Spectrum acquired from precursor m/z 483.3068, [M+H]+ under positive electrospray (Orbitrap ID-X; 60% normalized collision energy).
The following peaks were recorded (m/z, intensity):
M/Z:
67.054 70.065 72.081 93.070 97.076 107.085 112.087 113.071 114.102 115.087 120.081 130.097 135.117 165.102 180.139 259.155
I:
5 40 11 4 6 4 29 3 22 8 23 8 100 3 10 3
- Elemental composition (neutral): C26H38N6O3
- Structure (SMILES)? C1C2CC3CC(C2)CC1(C(=O)NC(CCCN=C(N)N)C(=O)NC(Cc1ccccc1)C(N)=O)C3
